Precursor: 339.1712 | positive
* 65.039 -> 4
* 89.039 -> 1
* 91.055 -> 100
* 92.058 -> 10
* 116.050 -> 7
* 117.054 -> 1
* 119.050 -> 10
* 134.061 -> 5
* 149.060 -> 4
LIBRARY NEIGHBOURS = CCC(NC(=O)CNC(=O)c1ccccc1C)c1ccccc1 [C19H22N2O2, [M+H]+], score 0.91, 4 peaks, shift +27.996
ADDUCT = [M+H]+
CANDIDATE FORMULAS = C20H22N2O3 (+2.6 ppm), C15H28FO5P (-5.7 ppm), C10H23ClF4N6 (+9.0 ppm); 45 CHNOPSFCl formulas within 10 ppm
FORMULA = C20H22N2O3
SMILES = COCc1ccccc1C(=O)NC1CC(=O)N(Cc2ccccc2)C1
INSTRUMENT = Bruker timsTOF Pro 2
COLLISION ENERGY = 60 eV
CCS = 178.5
